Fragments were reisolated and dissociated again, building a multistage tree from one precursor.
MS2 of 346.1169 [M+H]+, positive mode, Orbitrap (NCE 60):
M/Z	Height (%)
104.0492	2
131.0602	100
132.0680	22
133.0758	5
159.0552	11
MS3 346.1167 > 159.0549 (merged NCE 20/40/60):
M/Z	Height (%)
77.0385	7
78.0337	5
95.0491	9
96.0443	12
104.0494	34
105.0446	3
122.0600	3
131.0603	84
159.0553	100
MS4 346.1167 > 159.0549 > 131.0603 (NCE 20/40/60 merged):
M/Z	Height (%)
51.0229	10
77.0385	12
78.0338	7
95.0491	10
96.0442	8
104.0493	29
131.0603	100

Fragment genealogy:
C18H15F3N3O+ -(C9H8F3N)-> C9H7N2O+ -(CO)-> C8H7N2+
Question: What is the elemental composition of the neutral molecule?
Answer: C18H14F3N3O
Question: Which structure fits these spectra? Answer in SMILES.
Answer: O=C(Cc1c[nH]c2ncccc12)N1CCc2c1cccc2C(F)(F)F
